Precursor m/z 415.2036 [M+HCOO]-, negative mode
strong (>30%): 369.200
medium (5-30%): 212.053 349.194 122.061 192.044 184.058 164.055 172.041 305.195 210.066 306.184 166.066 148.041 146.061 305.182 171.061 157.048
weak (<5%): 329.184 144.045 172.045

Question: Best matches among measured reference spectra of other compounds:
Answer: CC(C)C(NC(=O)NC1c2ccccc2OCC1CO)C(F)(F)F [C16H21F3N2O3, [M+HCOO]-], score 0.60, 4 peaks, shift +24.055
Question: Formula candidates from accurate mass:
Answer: C16H35ClN2O3S (-0.8 ppm), C14H31FN4O4S (+1.1 ppm), C14H29ClF2N6O (-1.5 ppm), C13H30N4O8 (-2.6 ppm), C19H28F2N2O3 (-3.8 ppm); 49 CHNOPSFCl formulas within 10 ppm
Question: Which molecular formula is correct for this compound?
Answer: C19H28F2N2O3
Question: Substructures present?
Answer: urea, benzene ring
Question: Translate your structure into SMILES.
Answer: CC(C)(C)C1OCCC1CNC(=O)NCc1cccc(OCC(F)F)c1
Question: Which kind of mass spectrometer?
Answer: Bruker timsTOF Pro 2
Question: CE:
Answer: 40 eV
Question: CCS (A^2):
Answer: 199.0
